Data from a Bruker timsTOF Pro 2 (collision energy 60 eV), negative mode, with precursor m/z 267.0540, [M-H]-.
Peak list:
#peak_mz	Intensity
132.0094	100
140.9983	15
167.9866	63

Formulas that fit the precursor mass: C12H13ClN2O3 (-0.7 ppm), C13H8F4N2 (-4.0 ppm), C9H13FO8 (+6.8 ppm), C11H10F2N4S (+6.9 ppm), C8H9ClN8O (+9.3 ppm); 33 CHNOPSFCl formulas within 10 ppm. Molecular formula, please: C12H13ClN2O3. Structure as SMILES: c1(OC)ccc(Cl)cc1NC(=O)C1CCC(=O)N1.
